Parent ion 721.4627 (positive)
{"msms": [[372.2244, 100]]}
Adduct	[2M+Na]+
Formula	C19H31N3O3
Instrument	Bruker timsTOF Pro 2
Collision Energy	20 eV
